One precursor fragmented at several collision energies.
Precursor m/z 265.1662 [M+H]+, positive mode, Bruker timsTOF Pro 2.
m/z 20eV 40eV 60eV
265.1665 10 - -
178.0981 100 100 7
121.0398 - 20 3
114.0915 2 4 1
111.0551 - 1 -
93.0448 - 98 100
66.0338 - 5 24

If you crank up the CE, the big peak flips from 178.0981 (C9H12N3O+) to 93.0448 (C5H5N2+).
Formula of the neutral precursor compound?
C13H20N4O2
Identify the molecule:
N,5-dimethyl-N-[2-(morpholin-4-yl)ethyl]pyrazine-2-carboxamide
Can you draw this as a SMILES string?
Cc1cnc(C(=O)N(C)CCN2CCOCC2)cn1
